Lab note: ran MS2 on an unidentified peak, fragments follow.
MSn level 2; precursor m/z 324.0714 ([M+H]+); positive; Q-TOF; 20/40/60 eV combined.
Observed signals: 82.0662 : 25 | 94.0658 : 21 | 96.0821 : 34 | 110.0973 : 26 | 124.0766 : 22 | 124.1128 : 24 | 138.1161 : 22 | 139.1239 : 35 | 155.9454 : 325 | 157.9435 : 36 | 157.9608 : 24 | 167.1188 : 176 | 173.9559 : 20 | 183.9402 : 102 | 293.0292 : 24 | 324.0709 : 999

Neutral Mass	323.0633
Precursor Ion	C14H19BrN3O+
Fragments	183.9402 C6H3BrNO+; 167.1188 C9H15N2O+; 155.9454 C5H3BrN+; 139.1239 C8H15N2+; 96.0821 C6H10N+
Formula	C14H18BrN3O
Rdbe	7
Groups	amide; tertiary amine; pyridine; piperidine; pyrrolidine; aryl bromide
Smiles	CN1CC2CCCN(C(=O)c3ncccc3Br)C2C1
